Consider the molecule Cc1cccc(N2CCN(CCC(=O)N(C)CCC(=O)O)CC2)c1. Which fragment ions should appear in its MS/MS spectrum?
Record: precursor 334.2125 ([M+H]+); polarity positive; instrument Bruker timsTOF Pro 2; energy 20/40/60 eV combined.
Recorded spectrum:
m_z <- c(91.055, 118.066, 146.097, 174.116, 189.139, 334.213)
abundance <- c(8, 16, 35, 17, 100, 92)
label <- c("C7H7+", "C8H8N+", "C10H12N+", "C11H14N2+", "C12H17N2+", "C18H28N3O3+")
CCS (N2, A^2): 186.7
